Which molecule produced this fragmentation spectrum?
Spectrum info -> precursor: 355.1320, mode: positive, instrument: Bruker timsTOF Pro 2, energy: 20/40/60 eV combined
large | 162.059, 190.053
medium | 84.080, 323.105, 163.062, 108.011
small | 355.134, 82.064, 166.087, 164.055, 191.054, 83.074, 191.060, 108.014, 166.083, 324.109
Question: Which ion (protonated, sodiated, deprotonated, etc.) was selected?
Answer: [M+H]+
Question: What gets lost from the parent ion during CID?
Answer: CH4O (methanol) to 323.105
Question: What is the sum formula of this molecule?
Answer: C16H22N2O5S
Question: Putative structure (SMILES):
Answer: COC(=O)c1cccc(NC(=O)C2CCN(S(C)(=O)=O)CC2)c1C
Question: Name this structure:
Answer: methyl 3-(1-methanesulfonylpiperidine-4-amido)-2-methylbenzoate
